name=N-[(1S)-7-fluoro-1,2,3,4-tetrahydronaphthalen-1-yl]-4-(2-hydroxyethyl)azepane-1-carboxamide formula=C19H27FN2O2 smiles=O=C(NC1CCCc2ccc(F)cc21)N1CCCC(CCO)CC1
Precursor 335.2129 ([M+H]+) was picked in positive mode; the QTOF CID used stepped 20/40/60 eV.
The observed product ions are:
Big peaks [above 30% of base peak] | 109.0458 [C7H6F+] 144.1393 [C8H18NO+] 149.0773 [C10H10F+] 335.2131 [C19H28FN2O2+]
Mid-size peaks [5-30%] | 109.1020 [C8H13+] 126.1286 [C8H16N+] 134.0536 [C9H7F+] 152.1083 170.1187 [C9H16NO2+] 187.1451 [C9H19N2O2+]
Small peaks [below 5%] | 81.0709 [C6H9+] 129.0711 133.0457 [C9H6F+] 140.1079 [C8H14NO+] 147.0614 [C10H8F+]
Ion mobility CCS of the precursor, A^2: 178.6
